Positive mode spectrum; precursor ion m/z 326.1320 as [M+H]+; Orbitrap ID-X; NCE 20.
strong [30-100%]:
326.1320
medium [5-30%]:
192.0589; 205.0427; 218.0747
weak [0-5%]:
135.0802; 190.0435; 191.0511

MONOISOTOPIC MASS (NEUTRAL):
325.1249
Report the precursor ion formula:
C18H20N3OS+
Product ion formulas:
218.0747 C11H12N3S+, 205.0427 C10H9N2OS+, 192.0589 C9H10N3S+
Deduce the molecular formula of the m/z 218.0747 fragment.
C11H12N3S+
The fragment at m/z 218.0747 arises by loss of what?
C7H8O
Candidate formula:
C18H19N3OS
How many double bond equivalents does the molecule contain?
11
Substructures:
thioether; benzene ring
Inferred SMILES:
Cc1ccccc1OCCSc1nnc(C)n1-c1ccccc1
